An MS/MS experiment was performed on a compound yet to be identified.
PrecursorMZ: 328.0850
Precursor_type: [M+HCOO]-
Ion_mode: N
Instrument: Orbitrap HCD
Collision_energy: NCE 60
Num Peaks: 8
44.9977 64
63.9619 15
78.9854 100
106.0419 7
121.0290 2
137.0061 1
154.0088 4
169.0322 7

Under [M+HCOO]-, neutral M equals 328.0850 - 44.9982 = 283.0868 Da.
Formula: C13H17NO4S, -3.6 ppm, RDBE 6 (one of 15 candidates at 5 ppm).
How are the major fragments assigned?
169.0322 C8H9O2S-, loss of C6H9NO4
154.0088 C7H6O2S-, loss of C7H12NO4
78.9854 CH3O2S-, loss of C13H15NO4
63.9619 O2S-, loss of C14H18NO4
Cleaved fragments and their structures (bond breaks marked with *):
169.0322 *c1ccc(C)c(S(C)(=O)=O)c1
78.9854 *S(C)(=O)=O
In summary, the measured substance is Cc1ccc(C(=O)NC2CCOC2)cc1S(C)(=O)=O, of composition C13H17NO4S.
